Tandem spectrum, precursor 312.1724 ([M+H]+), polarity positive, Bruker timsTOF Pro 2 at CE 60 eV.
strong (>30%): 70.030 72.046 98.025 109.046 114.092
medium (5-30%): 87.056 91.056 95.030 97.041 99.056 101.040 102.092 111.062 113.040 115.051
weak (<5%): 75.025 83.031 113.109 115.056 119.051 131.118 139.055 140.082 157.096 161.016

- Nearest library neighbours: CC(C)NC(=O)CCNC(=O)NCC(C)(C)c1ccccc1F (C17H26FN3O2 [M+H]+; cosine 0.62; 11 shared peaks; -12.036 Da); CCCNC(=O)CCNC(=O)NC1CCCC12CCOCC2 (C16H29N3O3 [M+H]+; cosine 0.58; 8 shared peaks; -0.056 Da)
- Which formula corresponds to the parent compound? C15H22FN3O3
- Which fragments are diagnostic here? 109.046 = fluorobenzyl
- Annotated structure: CC(C)NC(=O)CCNC(=O)NCCOc1cccc(F)c1
